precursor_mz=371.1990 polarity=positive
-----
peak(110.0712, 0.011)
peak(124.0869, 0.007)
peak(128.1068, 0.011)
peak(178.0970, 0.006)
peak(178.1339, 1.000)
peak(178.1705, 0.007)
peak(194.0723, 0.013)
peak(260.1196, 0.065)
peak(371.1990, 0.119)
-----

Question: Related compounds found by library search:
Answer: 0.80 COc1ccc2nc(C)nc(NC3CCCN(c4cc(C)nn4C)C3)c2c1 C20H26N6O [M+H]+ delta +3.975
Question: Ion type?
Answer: [M+H]+
Question: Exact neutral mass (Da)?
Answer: 370.1917
Question: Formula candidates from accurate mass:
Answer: C19H23FN6O (0.0 ppm), C11H24F6N6O (+0.4 ppm), C17H33F2O2PS (+2.8 ppm), C11H30N8O2S2 (-4.3 ppm); 33 CHNOPSFCl formulas within 5 ppm
Question: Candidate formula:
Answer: C19H23FN6O
Question: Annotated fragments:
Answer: 260.1196 C14H15FN3O+, 178.1339 C10H16N3+
Question: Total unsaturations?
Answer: 11
Question: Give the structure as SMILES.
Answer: COc1ccc2c(NC3CCCN(c4cc(C)nn4C)C3)ncnc2c1F
Question: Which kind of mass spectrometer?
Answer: Orbitrap ID-X
Question: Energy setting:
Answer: 30% (normalized)
